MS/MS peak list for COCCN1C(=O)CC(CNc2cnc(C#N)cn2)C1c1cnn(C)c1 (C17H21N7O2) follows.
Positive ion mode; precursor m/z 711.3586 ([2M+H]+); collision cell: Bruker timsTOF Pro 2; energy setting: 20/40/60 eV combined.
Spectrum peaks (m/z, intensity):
strong (>30%): 142.0866 [C7H12NO2+] 356.1831 [C17H22N7O2+]
medium (5-30%): 154.0885 204.1145 [C11H14N3O+] 224.1399 [C11H18N3O2+] 236.1399 [C12H18N3O2+]
weak (<5%): 149.0704 [C8H9N2O+] 192.1148 [C10H14N3O+] 225.1386
Collision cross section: 260.3
